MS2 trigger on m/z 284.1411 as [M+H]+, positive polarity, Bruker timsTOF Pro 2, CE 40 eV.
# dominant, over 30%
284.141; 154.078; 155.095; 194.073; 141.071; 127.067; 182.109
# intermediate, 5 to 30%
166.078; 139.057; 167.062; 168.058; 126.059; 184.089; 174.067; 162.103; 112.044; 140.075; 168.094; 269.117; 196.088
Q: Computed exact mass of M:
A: 283.1332
Q: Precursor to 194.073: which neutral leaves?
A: C4H10O2
Q: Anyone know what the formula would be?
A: C13H18FN3O3
Q: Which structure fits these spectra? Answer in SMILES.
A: CCc1ncnc(N2CC(C)OC(C(=O)OC)C2)c1F
